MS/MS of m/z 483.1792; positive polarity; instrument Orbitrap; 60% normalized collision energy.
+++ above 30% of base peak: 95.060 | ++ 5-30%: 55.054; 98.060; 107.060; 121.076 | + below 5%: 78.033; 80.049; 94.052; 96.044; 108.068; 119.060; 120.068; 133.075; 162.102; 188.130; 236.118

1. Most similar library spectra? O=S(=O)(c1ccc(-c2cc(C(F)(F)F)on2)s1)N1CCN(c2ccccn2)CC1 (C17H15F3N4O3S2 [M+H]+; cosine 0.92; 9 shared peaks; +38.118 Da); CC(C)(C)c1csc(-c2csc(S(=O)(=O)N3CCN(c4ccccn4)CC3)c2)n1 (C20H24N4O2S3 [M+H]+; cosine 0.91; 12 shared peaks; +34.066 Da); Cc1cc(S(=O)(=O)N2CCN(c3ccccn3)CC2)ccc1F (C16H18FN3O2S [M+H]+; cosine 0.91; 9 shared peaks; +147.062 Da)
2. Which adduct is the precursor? [M+H]+
3. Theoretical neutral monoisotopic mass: 482.1736
4. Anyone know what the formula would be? C23H26N6O4S
5. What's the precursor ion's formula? C23H27N6O4S+
6. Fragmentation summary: 98.060 C5H8NO+, 95.060 C5H7N2+, 55.054 C4H7+
7. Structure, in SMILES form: Cc1ccc(-c2noc(C(=O)N3CCCC3)n2)cc1S(=O)(=O)N1CCN(c2ccccn2)CC1
8. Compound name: 1-{2-METHYL-5-[5-(PYRROLIDINE-1-CARBONYL)-1,2,4-OXADIAZOL-3-YL]BENZENESULFONYL}-4-(PYRIDIN-2-YL)PIPERAZINE
